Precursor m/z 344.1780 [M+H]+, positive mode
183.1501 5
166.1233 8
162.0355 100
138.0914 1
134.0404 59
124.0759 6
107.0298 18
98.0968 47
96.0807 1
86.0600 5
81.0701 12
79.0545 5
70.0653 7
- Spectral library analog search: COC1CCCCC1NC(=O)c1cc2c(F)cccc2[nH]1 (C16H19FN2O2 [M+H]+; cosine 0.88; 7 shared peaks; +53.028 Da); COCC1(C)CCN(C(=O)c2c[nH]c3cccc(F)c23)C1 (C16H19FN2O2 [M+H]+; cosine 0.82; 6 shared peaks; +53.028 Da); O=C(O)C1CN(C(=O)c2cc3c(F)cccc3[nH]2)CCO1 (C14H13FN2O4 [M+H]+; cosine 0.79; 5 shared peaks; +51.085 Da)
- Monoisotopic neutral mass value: 343.1696
- Formulas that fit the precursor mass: C19H22FN3O2 (+3.3 ppm), C14H23ClFN7 (+5.8 ppm), C16H26FN3O2S (-6.6 ppm); 43 CHNOPSFCl formulas within 10 ppm
- Provide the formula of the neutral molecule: C19H22FN3O2
- What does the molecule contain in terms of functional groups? amide; lactam; benzene ring; indole; aryl fluoride
- Report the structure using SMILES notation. c1[nH]c2cccc(F)c2c1C(=O)N1CCCC(N2CCCC2=O)CC1
- Instrument: Bruker timsTOF Pro 2
- Energy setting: 60 eV
- Collision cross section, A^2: 177.1
